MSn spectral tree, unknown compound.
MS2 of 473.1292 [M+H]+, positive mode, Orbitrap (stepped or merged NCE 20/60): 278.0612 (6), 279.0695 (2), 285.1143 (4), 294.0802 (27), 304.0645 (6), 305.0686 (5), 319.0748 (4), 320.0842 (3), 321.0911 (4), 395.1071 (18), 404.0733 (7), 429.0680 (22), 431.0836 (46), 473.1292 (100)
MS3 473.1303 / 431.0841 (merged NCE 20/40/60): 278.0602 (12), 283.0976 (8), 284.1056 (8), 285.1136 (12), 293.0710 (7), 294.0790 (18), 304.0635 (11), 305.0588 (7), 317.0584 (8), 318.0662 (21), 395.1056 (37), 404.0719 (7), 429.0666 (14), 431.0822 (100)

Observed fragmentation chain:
C27H23Cl2N4+, minus C3H6 gives C24H17Cl2N4+
1. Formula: C27H22Cl2N4
2. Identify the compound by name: clofazimine
3. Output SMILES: CC(C)N=c1cc2n(-c3ccc(Cl)cc3)c3ccccc3nc-2cc1Nc1ccc(Cl)cc1
